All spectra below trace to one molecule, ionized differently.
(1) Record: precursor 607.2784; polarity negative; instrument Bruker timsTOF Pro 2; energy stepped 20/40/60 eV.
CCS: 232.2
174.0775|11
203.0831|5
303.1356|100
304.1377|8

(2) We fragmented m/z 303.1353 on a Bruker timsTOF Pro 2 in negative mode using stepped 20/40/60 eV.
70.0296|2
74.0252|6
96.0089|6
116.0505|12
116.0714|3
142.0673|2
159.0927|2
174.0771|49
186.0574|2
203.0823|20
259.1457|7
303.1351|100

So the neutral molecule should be 304.1428 from 607.2784 as [2M-H]-; 304.1426 from 303.1353 as [M-H]-.
Give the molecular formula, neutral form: C16H20N2O4
Which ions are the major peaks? from the [2M-H]- precursor, 303.1356 C16H19N2O4-; 203.0831 C11H11N2O2-; 174.0775 C7H12NO4-
Known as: 3-(1H-indol-3-yl)-2-[2-(propan-2-yloxy)acetamido]propanoic acid
Structure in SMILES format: CC(C)OCC(=O)NC(Cc1c[nH]c2ccccc12)C(=O)O
